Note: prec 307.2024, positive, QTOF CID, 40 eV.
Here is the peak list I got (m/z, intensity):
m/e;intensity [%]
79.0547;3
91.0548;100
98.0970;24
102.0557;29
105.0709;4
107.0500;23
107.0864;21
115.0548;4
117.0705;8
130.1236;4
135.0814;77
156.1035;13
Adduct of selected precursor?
[M+H]+
Precursor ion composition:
C17H27N2O3+
Main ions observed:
135.0814 C9H11O+, 107.0864 C8H11+, 107.0500 C7H7O+, 98.0970 C6H12N+, 91.0548 C7H7+
What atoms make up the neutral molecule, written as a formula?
C17H26N2O3
Putative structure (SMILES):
CCOc1ccccc1CNC(=O)N1CCCC(OC)CC1
